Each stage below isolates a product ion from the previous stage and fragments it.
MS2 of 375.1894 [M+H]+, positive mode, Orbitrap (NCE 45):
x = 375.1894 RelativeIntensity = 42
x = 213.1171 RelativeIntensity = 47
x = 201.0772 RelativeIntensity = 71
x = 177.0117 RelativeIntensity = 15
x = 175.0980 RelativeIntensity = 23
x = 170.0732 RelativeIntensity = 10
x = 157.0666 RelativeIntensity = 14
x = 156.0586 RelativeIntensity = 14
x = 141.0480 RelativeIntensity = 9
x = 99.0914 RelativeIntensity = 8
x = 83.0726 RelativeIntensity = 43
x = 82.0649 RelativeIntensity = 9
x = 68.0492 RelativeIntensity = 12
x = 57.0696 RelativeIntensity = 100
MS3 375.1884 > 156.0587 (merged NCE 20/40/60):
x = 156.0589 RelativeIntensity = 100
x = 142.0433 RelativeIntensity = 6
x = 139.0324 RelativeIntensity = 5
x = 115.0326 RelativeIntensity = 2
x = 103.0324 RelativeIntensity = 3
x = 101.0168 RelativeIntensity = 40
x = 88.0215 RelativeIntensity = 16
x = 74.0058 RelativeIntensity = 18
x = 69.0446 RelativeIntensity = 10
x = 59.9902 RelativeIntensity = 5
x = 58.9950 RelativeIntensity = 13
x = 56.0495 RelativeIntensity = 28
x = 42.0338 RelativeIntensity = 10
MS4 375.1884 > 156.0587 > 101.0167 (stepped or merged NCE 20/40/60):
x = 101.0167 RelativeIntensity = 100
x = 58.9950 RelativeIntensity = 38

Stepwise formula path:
C16H31N4O2S2+ -(C10H21NO2S)-> C6H10N3S+ -(C3H5N)-> C3H5N2S+
Empirical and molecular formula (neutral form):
C16H30N4O2S2
Tentative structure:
CCc1nsc(N2CCCN(S(=O)(=O)CCCC(C)(C)C)CC2)n1
